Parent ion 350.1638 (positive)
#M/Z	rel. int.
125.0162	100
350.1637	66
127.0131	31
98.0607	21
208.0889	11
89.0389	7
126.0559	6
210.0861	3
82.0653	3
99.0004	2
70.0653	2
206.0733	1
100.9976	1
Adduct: [M+H]+
Formula: C18H24ClN3O2
Fragments: 208.0889 C12H15ClN+, 126.0559 C6H8NO2+, 125.0162 C7H6Cl+, 98.0607 C5H8NO+, 89.0389 C7H5+
Smiles: c1cc(CN2CCC(NC(=O)CN3CCCC3=O)CC2)ccc1Cl
Name: N-{1-[(4-chlorophenyl)methyl]piperidin-4-yl}-2-(2-oxopyrrolidin-1-yl)acetamide
Instrument: Bruker timsTOF Pro 2
Collision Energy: stepped 20/40/60 eV
Ccs: 183.2
